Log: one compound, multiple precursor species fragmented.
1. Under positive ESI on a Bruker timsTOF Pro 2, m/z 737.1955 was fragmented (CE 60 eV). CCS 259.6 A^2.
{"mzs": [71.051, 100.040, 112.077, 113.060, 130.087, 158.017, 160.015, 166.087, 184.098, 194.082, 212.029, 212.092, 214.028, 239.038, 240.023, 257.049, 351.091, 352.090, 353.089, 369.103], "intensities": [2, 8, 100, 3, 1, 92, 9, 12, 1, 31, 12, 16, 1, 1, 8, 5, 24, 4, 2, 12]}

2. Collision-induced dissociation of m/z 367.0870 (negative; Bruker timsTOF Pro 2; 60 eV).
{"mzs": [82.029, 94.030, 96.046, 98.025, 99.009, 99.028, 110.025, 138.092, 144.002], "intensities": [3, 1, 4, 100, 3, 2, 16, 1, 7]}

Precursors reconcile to 368.0941 from 737.1955 as [2M+H]+, 368.0943 from 367.0870 as [M-H]-.
FORMULA: C17H18ClFN2O4
FRAGMENTS: from the [M-H]- precursor, 144.002 C6H4ClFN-; 110.025 C5H4NO2-; 98.025 C4H4NO2-; 96.046 C5H6NO-
SMILES: O=C(O)CC1CC(NC(=O)C2CC(=O)N(c3ccc(Cl)c(F)c3)C2)C1
